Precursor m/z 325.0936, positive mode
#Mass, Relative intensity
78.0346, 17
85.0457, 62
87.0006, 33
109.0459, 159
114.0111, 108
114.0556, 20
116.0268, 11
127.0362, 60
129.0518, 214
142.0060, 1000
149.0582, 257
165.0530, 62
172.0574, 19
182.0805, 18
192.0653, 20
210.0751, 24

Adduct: [M+H]+
Candidate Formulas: C6H16ClF3N8S (+1.2 ppm), C13H16ClF3N2O2 (+3.3 ppm), C7H19Cl2FN6O3 (-5.1 ppm), C10H17ClN4O6 (+8.2 ppm); 73 CHNOPSFCl formulas within 10 ppm
Formula: C13H16ClF3N2O2
Fragments: 165.0530 C7H8F3O+, 149.0582 C7H8F3+, 129.0518 C4H8F3O+, 127.0362 C4H6F3O+, 109.0459 C4H7F2O+
Smiles: Cn1cc(Cl)cc1C(=O)N1CCCCC1C(O)C(F)(F)F
Name: 1-[1-(4-chloro-1-methyl-1H-pyrrole-2-carbonyl)piperidin-2-yl]-2,2,2-trifluoroethan-1-ol
Instrument: Bruker timsTOF Pro 2
Collision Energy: 40 eV
